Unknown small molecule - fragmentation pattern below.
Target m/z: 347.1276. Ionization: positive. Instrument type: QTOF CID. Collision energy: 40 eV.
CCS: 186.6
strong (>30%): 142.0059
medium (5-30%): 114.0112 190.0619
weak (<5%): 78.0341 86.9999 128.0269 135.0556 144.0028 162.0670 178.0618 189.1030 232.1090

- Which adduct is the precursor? [M+H]+
- Formula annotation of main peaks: 190.0619 C9H8N3O2+; 189.1030 C11H13N2O+; 162.0670 C8H8N3O+; 142.0059 C6H5ClNO+; 114.0112 C5H5ClN+
- m/z 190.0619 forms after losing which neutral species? C8H12ClN
- Suggest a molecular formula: C17H19ClN4O2
- What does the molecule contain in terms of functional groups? amide; aniline nitrogen; benzene ring; pyrrolidine; aryl chloride
- Putative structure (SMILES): c1cc(C(N)=O)cc(NC(=O)c2cc(Cl)cn2C)c1N1CCCC1
